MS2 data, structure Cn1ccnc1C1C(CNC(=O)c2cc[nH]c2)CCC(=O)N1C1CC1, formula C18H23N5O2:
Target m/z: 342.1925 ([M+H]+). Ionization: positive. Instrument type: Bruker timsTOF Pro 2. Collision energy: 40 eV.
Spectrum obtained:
```
94.0288 | 22 <C5H4NO+>
121.0763 | 23 <C7H9N2+>
133.0762 | 24 <C8H9N2+>
135.0920 | 21 <C8H11N2+>
150.0916 | 39 <C9H12NO+>
163.0868 | 100 <C9H11N2O+>
175.0870 | 17 <C10H11N2O+>
220.1444 | 22 <C12H18N3O+>
```
